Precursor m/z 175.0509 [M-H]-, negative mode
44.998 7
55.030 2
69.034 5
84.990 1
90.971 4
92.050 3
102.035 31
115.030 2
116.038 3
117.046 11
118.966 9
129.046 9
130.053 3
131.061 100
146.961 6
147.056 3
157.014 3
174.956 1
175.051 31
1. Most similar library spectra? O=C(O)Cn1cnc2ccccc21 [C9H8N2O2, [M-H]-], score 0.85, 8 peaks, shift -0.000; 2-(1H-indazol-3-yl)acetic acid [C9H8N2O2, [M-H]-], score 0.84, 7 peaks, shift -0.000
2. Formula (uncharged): C9H8N2O2
3. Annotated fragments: 131.061 C8H7N2-, 130.053 C8H6N2-, 129.046 C8H5N2-, 117.046 C7H5N2-, 116.038 C7H4N2-, 102.035 C7H4N-, 44.998 CHO2-
4. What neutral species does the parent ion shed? CO2 (carbon dioxide) to 131.061; CH2O2 (formic acid (or H2O + CO)) to 129.046
5. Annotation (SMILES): Cn1cnc2cccc(C(=O)O)c21
6. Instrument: Orbitrap ID-X, MSn scans merged into one pseudo-MS2
7. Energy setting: NCE 15/20/40/60 merged
